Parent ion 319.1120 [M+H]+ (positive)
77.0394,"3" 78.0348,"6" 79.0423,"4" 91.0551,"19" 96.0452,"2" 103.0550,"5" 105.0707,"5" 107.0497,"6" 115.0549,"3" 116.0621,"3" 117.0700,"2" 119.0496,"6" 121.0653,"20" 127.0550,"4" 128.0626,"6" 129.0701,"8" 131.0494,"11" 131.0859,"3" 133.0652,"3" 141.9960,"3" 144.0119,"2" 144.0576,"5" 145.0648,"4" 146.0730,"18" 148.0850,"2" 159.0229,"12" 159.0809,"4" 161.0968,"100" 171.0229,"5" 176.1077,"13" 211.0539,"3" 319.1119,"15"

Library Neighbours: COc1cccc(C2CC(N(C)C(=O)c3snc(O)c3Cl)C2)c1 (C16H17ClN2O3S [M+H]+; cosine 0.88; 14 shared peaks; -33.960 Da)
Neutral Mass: 318.1038
Candidate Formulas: C12H21ClF2O5 (+0.5 ppm), C16H18N2O3S (+2.9 ppm), C17H11FN6 (+5.7 ppm), C11H24FO5PS (-5.9 ppm), C9H12F6N6 (+6.2 ppm); 66 CHNOPSFCl formulas within 10 ppm
Formula: C16H18N2O3S
Groups: methoxy; sulfonamide; benzene ring; pyridine
Name: N-[cyclopropyl(4-methoxyphenyl)methyl]pyridine-3-sulfonamide
Smiles: COc1ccc(C(NS(=O)(=O)c2cccnc2)C2CC2)cc1
Instrument: Bruker timsTOF Pro 2
Collision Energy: 20/40/60 eV combined
Ccs: 171.9
